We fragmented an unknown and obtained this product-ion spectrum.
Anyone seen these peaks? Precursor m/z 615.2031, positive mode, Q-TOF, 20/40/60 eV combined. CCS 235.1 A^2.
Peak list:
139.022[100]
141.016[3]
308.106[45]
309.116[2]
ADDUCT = [2M+H]+
PRECURSOR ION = C28H35N6O6S2+
FRAGMENTS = 139.022 C7H7OS+
FORMULA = C14H17N3O3S
SMILES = Cc1noc(C2CC(O)CN2C(=O)c2cc(C)sc2C)n1
NAME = (3R,5R)-1-(2,5-dimethylthiophene-3-carbonyl)-5-(3-methyl-1,2,4-oxadiazol-5-yl)pyrrolidin-3-ol
